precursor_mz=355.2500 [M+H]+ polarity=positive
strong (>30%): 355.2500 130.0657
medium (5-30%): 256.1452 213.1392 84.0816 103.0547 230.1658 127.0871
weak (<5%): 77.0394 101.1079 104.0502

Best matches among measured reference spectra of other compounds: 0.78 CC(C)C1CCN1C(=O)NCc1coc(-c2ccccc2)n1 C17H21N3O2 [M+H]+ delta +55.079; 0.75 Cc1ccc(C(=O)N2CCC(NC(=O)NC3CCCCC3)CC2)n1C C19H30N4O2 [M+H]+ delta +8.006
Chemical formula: C21H30N4O
Assigned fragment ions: 256.1452 C15H18N3O+, 230.1658 C14H20N3+, 213.1392 C14H17N2+, 130.0657 C9H8N+, 127.0871 C6H11N2O+, 103.0547 C8H7+, 84.0816 C5H10N+, 77.0394 C6H5+
Motif-indicating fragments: 84.0816 = tetrahydropyridinium (piperidine type); 77.0394 = phenyl
Groups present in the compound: tertiary amine; nitrile; urea; benzene ring; piperidine
Putative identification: 3-{1-[1-(3-cyanophenyl)ethyl]piperidin-4-yl}-1-cyclohexylurea
2D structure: CC(c1cccc(C#N)c1)N1CCC(NC(=O)NC2CCCCC2)CC1
Which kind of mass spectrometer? Bruker timsTOF Pro 2
Collision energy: 20/40/60 eV combined
Collision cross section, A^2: 191.4
